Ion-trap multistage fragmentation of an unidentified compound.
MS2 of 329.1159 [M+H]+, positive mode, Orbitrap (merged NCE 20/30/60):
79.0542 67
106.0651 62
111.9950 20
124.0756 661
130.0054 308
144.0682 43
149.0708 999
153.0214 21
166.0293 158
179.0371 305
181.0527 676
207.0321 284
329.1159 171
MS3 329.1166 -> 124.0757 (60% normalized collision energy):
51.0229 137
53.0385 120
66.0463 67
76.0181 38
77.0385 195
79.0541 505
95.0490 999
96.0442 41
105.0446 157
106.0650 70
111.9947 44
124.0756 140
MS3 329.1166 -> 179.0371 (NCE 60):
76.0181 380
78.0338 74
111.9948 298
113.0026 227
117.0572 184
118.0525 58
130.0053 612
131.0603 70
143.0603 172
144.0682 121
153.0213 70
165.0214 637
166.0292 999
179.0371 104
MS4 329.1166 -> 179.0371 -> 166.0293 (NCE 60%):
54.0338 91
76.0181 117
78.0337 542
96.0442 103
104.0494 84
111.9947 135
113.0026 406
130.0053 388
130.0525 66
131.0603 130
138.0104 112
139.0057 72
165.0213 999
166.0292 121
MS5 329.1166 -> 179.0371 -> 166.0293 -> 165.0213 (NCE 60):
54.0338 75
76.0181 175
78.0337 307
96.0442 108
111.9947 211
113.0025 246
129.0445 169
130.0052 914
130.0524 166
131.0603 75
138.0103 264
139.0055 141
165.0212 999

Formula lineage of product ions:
C17H18ClN4O+ -(C8H10N2O)-> C9H8ClN2+ -(CH)-> C8H7ClN2+ -(H)-> C8H6ClN2+
What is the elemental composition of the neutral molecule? C17H17ClN4O. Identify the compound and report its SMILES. CCc1nc2ccc(Cl)cn2c1C(=O)NCc1cc(C)ccn1.
